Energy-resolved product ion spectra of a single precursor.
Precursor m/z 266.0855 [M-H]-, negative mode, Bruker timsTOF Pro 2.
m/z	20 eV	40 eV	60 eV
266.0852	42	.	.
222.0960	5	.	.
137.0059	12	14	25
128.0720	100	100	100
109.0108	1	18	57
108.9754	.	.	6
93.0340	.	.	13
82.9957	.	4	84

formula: C13H17NO3S
smiles: O=C(O)C1CCCCN1C(=O)CCc1ccsc1
name: (2R)-1-[3-(thiophen-3-yl)propanoyl]piperidine-2-carboxylic acid
